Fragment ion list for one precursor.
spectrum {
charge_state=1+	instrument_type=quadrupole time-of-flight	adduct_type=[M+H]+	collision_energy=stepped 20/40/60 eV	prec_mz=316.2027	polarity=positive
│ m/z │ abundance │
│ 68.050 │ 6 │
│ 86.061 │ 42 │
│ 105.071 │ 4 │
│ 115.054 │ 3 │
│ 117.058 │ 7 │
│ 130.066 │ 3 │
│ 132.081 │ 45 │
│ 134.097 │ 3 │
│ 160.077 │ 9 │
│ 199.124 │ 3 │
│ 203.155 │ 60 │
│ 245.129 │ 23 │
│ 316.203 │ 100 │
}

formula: C18H25N3O2
smiles: O=C(C1CC(O)CN1)N1CCc2c(CN3CCCC3)cccc21
